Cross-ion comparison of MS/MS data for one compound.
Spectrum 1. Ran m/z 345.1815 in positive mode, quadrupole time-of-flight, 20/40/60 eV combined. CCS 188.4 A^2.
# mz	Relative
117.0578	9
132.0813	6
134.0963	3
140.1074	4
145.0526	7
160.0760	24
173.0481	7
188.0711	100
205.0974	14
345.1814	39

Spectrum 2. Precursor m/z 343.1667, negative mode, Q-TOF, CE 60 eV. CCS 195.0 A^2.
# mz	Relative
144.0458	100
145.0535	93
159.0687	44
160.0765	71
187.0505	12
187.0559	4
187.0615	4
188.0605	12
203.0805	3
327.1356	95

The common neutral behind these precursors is 344.1742 from 345.1815 as [M+H]+, 344.1740 from 343.1667 as [M-H]-.
formula	C19H24N2O4
fragments	from the [M-H]- precursor, 327.1356 C18H19N2O4-, 160.0765 C10H10NO-, 159.0687 C10H9NO-, 145.0535 C9H7NO-, 144.0458 C9H6NO-
smiles	CC1(C)C(=O)Nc2ccc(C(=O)NC3CCOC34CCOCC4)cc21
name	N-{1,8-dioxaspiro[4.5]decan-4-yl}-3,3-dimethyl-2-oxo-2,3-dihydro-1H-indole-5-carboxamide
